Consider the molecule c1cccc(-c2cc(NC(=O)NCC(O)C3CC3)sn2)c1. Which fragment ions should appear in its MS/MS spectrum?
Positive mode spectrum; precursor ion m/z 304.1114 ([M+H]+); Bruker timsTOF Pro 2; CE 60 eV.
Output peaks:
#, M/Z, Rel. Int.
1, 177.049, 999
2, 203.028, 842
3, 74.006, 826
4, 106.065, 704
5, 99.985, 631
6, 160.022, 602
7, 77.039, 508
8, 150.038, 488
CCS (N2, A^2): 173.2
